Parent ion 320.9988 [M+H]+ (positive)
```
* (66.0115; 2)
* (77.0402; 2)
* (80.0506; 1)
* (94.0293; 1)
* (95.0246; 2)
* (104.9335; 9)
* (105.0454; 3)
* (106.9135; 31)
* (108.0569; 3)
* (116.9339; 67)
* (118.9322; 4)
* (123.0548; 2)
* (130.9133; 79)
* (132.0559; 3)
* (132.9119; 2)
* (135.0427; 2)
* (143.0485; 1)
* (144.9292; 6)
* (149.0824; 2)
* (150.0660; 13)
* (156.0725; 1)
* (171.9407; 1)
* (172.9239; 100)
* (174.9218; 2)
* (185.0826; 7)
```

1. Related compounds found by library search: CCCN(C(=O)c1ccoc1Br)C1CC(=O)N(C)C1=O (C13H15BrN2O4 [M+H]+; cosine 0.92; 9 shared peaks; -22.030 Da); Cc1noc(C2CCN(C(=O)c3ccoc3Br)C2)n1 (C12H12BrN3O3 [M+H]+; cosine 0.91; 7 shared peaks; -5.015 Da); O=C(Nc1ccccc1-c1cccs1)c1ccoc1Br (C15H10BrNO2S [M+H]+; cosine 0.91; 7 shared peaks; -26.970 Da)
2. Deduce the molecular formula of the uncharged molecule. C12H9BrN4O2
3. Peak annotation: 185.0826 C10H9N4+, 172.9239 C5H2BrO2+, 116.9339 C3H2Br+
4. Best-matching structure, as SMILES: Cn1[nH]cc2c(=NC(=O)c3ccoc3Br)ccnc1-2
5. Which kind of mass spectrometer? Bruker timsTOF Pro 2
6. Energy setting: 60 eV
7. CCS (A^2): 158.3
